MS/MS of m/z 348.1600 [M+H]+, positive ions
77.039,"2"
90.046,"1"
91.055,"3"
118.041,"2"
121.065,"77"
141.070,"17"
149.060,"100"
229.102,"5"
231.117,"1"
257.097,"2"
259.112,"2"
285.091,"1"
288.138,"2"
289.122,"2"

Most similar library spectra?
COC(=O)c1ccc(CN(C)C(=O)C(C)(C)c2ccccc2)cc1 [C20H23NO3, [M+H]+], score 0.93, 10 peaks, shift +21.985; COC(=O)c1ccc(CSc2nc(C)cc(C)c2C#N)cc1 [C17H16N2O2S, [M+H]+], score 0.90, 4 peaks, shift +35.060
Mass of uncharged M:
347.1521
Assigned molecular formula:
C22H21NO3
Formula, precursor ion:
C22H22NO3+
Which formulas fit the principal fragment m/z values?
149.060 C9H9O2+, 141.070 C11H9+, 121.065 C8H9O+
Suggested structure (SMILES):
COC(=O)c1ccc(CN(C)C(=O)Cc2ccc3ccccc3c2)cc1
Which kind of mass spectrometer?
Bruker timsTOF Pro 2
Energy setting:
40 eV
CCS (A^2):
192.1
